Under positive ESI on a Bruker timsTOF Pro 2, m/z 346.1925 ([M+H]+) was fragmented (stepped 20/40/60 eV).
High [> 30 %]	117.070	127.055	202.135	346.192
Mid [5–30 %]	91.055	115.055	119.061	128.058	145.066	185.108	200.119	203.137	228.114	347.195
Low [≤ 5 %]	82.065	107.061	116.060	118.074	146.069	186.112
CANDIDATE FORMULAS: C10H27N5O8 (-2.1 ppm), C22H23N3O (+3.2 ppm), C13H26F3N3O4 (-6.7 ppm), C17H23F4N3 (+7.0 ppm); 36 CHNOPSFCl formulas within 10 ppm
FORMULA: C22H23N3O
FRAGMENTS: 202.135 C12H16N3+; 185.108 C12H13N2+; 145.066 C10H9O+; 127.055 C10H7+; 119.061 C7H7N2+; 117.070 C9H9+; 115.055 C9H7+; 91.055 C7H7+
NAME: 2-[1-(2-phenylcyclopropanecarbonyl)piperidin-4-yl]-1H-1,3-benzodiazole
SMILES: O=C(C1CC1c1ccccc1)N1CCC(c2nc3ccccc3[nH]2)CC1
